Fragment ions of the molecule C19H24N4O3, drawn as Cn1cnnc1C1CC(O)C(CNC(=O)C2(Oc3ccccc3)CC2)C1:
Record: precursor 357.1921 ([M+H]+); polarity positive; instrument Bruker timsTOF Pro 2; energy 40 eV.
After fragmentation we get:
339.182	11
311.188	6
179.130	12
162.103	100
161.060	5
150.104	4
148.088	5
147.080	8
133.065	22
105.071	14
84.056	6
79.055	5
Ion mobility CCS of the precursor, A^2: 188.8
